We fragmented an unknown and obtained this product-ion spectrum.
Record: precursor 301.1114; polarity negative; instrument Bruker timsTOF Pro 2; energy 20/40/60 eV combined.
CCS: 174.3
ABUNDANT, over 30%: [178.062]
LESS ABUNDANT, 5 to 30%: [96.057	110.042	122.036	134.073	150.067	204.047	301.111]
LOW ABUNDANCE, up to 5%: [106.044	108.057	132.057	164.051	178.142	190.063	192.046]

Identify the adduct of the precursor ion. [M-H]-
Predicted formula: C15H15FN4O2
Report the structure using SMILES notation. Cc1cc(NC(=O)C2CC(=O)N(c3ccc(F)cc3)C2)[nH]n1
